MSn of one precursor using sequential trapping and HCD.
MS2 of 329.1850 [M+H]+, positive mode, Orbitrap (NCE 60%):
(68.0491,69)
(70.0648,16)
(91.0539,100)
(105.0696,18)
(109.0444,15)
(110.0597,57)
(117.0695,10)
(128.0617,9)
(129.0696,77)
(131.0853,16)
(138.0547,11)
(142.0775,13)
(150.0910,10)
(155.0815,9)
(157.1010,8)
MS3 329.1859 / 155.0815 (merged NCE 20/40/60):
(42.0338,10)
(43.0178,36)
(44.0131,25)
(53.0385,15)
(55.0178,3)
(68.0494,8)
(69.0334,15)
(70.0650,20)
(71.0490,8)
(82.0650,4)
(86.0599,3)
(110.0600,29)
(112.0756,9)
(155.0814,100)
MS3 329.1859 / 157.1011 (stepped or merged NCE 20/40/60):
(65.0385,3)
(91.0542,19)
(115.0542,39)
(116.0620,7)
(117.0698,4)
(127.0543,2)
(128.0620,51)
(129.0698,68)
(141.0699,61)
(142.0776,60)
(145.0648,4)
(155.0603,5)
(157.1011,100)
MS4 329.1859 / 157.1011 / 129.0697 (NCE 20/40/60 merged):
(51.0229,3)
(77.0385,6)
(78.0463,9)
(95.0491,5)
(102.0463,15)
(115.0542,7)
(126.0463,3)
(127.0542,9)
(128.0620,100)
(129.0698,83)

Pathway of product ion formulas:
C19H25N2O3+, minus C12H14O gives C7H11N2O2+
C19H25N2O3+, minus C7H12N2O3 gives C12H13+, minus C2H4 gives C10H9+
FORMULA	C19H24N2O3
SMILES	Cc1noc(C)c1CC(=O)NCC1(c2ccccc2)CCOCC1
